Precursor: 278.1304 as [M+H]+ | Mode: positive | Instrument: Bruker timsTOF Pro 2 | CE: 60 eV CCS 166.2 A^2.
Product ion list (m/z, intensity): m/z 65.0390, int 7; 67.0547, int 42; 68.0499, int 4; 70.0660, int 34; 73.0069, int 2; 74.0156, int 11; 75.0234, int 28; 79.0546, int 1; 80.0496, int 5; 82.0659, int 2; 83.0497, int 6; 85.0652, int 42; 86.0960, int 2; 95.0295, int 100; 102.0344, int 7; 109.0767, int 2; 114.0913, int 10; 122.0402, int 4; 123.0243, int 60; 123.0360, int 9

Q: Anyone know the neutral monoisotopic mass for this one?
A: 277.1227
Q: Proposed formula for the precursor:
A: C14H17FN3O2+
Q: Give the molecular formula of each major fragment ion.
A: 114.0913 C6H12NO+, 95.0295 C6H4F+, 85.0652 C5H9O+, 83.0497 C5H7O+, 75.0234 C6H3+, 70.0660 C4H8N+, 67.0547 C5H7+, 65.0390 C5H5+
Q: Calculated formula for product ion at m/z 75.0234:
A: C6H3+
Q: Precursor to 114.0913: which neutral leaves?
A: C8H5FN2O
Q: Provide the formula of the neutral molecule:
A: C14H16FN3O2
Q: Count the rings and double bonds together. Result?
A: 8
Q: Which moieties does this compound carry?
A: secondary amine, benzene ring, aryl fluoride
Q: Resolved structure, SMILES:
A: Fc1ccccc1-c1nc(CNC2CCCOC2)no1
Q: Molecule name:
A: N-{[5-(2-fluorophenyl)-1,2,4-oxadiazol-3-yl]methyl}oxan-3-amine
